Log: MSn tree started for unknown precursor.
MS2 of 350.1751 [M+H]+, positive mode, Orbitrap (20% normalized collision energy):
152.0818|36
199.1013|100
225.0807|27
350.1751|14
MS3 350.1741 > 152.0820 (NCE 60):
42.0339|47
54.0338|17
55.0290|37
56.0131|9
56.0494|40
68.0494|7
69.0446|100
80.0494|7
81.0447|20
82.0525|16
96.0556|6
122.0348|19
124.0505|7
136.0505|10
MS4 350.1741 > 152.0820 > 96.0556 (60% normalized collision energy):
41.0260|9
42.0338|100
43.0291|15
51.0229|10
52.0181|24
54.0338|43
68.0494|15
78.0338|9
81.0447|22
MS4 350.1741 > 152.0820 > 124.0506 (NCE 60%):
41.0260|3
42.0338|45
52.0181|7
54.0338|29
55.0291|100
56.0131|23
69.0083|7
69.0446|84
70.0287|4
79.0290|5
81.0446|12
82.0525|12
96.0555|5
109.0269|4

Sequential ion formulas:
C15H24N7OS+ -(C8H14N4S)-> C7H10N3O+ -(C3H4O)-> C4H6N3+
C15H24N7OS+ -(C8H14N4S)-> C7H10N3O+ -(C2H4)-> C5H6N3O+
Q: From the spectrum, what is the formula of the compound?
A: C15H23N7OS
Q: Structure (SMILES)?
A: CCc1nsc(N2CCN(C(=O)Nc3cn(C)nc3CC)CC2)n1
